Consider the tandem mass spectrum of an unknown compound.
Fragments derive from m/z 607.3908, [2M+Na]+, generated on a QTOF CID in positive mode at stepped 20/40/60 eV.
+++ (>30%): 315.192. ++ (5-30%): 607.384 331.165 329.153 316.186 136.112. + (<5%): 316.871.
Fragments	136.112 C9H14N+
Formula	C14H24N6O
Rdbe	6
Groups	tertiary amine, urea, piperidine
Smiles	C=C(C)CN1CCC(NC(=O)N(C)Cc2nnc[nH]2)CC1
